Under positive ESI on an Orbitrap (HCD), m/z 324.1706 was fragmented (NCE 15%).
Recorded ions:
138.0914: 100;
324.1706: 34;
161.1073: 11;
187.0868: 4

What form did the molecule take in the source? [M+H]+. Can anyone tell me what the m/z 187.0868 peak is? C11H11N2O+. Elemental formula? C19H21N3O2. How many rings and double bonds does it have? 11. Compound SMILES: CCOc1ccccc1NC(=O)Nc1cn(CC)c2ccccc12.
